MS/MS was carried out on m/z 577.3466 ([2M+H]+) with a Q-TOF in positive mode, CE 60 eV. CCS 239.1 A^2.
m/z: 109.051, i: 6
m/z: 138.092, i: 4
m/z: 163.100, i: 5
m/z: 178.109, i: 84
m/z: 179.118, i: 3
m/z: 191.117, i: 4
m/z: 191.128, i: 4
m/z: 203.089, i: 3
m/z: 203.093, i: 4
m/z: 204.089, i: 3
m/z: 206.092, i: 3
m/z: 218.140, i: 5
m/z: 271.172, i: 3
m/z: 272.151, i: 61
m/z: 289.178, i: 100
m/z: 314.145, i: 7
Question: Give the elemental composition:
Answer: C14H20N6O
Question: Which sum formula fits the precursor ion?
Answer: C28H41N12O2+
Question: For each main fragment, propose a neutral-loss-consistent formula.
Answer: 289.178 C14H21N6O+; 272.151 C14H18N5O+; 218.140 C11H16N5+; 178.109 C8H12N5+
Question: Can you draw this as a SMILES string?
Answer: CC(C)c1nnc2c(NC3CCC(=O)NC3C)nccn12
